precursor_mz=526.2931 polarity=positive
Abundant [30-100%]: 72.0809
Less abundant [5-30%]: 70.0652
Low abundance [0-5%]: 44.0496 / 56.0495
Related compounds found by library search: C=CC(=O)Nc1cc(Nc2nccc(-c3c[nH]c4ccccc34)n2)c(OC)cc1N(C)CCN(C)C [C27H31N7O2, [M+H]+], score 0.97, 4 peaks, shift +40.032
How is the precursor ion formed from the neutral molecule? [M+H]+
Possible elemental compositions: C20H44N7O5PS (-0.8 ppm), C30H35N7O2 (+1.1 ppm), C30H43N3OS2 (+2.0 ppm); 90 CHNOPSFCl formulas within 5 ppm
Formula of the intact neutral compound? C30H35N7O2
Major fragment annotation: 72.0809 C4H10N+; 70.0652 C4H8N+; 44.0496 C2H6N+
Which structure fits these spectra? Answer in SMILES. C=CC(=O)Nc1cc(Nc2nccc(-c3cn(C4CC4)c4ccccc34)n2)c(OC)cc1N(C)CCN(C)C
Common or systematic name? Almonertinib
Which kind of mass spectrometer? Orbitrap ID-X
CE: 60% (normalized)
